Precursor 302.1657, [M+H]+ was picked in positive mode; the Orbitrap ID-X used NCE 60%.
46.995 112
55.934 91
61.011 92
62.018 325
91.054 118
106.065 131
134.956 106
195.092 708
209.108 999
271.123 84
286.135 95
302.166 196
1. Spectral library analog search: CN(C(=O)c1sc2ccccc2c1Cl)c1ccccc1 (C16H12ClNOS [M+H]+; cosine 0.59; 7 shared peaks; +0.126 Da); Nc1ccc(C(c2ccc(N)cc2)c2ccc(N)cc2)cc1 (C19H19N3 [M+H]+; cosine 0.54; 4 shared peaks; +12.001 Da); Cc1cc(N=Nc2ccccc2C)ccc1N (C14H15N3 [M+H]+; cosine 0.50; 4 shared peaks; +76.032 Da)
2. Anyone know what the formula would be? C20H19N3
3. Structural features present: aniline nitrogen, benzene ring
4. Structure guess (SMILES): CC1=CC(=C(c2ccc(N)cc2)c2ccc(N)cc2)C=CC1=N
5. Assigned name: 4-[(4-Aminophenyl)(4-iminocyclohexa-2,5-dien-1-ylidene)methyl]-2-methylaniline
